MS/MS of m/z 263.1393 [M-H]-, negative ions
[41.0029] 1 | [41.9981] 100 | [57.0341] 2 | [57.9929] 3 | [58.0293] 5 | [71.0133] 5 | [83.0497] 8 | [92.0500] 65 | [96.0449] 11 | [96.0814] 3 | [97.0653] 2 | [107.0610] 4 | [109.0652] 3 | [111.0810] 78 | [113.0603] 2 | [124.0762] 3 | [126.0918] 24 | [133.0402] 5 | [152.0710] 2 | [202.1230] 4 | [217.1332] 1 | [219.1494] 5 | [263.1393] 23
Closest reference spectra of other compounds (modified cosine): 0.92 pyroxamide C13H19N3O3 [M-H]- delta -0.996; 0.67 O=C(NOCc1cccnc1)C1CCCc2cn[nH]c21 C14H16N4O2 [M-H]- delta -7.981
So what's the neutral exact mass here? 264.1474
Which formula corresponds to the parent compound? C14H20N2O3
What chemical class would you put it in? Benzenoids > Benzene and substituted derivatives
Predicted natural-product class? Amino acids and Peptides; Small peptides; Dipeptides
Structural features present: amide; benzene ring
Translate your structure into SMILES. O=C(CCCCCCC(=O)Nc1ccccc1)NO
Library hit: Vorinostat
Isolated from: Humicola fuscoatra
Instrument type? Orbitrap ID-X
CE: 30% (normalized)
